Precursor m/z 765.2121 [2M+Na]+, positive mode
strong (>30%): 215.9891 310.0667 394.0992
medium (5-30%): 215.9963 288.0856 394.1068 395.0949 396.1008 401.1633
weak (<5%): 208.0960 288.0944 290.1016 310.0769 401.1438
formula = C16H19F2N3O3S
smiles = Cc1nc(C2(NS(=O)(=O)c3c(F)cccc3F)CCCCCC2)no1
instrument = Bruker timsTOF Pro 2
collision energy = 60 eV
ccs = 258.6
